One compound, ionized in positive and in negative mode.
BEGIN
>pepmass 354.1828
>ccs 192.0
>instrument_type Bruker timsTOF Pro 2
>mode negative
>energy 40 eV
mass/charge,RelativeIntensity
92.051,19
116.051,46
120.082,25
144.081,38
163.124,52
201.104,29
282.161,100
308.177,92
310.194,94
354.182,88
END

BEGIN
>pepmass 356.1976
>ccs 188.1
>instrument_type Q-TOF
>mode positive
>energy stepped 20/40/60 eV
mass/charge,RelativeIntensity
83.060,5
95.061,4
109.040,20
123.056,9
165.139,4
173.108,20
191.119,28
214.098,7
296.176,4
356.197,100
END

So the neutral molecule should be 355.1901 from 354.1828 as [M-H]-, 355.1903 from 356.1976 as [M+H]+.
FORMULA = C20H25N3O3
FRAGMENTS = from the [M-H]- precursor, 310.194 C19H24N3O-, 308.177 C19H22N3O-, 282.161 C17H20N3O-, 163.124 C10H15N2-, 116.051 C8H6N-
SMILES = Cn1cc(C(=O)Nc2ccc(CCC(=O)O)cc2)c(C2CCCCC2)n1
NAME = 3-[4-(3-cyclohexyl-1-methyl-1H-pyrazole-4-amido)phenyl]propanoic acid
